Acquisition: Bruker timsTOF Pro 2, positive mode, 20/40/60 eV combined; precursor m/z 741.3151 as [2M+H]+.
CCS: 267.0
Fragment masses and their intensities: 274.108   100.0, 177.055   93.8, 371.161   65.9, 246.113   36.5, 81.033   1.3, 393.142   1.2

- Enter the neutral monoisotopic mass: 370.1529
- Predicted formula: C20H22N2O5
- Anyone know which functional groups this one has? amide, benzene ring, pyrrolidine, furan
- Give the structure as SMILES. O=C(NCc1ccco1)C1CCCN1C(=O)c1ccc2c(c1)OCCCO2
